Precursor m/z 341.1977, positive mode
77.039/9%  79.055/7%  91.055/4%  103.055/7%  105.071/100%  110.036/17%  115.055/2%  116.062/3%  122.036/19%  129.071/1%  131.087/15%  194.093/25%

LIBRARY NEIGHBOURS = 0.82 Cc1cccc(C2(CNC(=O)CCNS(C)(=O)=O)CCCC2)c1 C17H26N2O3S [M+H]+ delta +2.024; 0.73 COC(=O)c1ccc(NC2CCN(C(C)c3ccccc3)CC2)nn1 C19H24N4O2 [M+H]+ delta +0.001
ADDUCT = [M+H]+
FORMULA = C19H24N4O2
GROUPS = urea, benzene ring, pyrazole
SMILES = O=C(Nc1ccnn1CC1CCOC1)N1CCCc2ccccc2C1
INSTRUMENT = Bruker timsTOF Pro 2
COLLISION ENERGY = 60 eV
CCS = 180.2
